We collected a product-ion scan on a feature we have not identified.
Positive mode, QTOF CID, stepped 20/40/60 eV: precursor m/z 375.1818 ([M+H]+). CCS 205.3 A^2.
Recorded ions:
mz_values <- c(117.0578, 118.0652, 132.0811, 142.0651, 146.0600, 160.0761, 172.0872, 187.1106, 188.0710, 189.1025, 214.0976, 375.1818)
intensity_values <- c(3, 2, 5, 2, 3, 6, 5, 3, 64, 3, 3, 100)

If [M+H]+ is correct, the neutral compound is 375.1818 - 1.0073 = 374.1745 Da.
At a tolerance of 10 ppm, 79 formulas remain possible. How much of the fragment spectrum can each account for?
C22H22N4O2 +0.7 ppm, 100%
C12H20F2N10O2 +1.7 ppm, 97%
C19H23FN4O3 -2.4 ppm, 100%
C17H23ClN8 +2.9 ppm, 100%
Fragments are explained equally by C22H22N4O2 and C17H23ClN8; identified formula C22H22N4O2 (+0.7 ppm, RDBE 14).
Breaking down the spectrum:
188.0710 C11H10NO2+, loss of C11H13N3
172.0872 C10H10N3+, loss of C12H13NO2
160.0761 C10H10NO+, loss of C12H13N3O
132.0811 C9H10N+, loss of C13H13N3O2
117.0578 C8H7N+, loss of C14H16N3O2
Answer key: N-[2-(dimethylamino)quinolin-6-yl]-1-methyl-2-oxo-1,2,3,4-tetrahydroquinoline-6-carboxamide (C22H22N4O2); SMILES CN(C)c1ccc2cc(NC(=O)c3ccc4c(c3)CCC(=O)N4C)ccc2n1
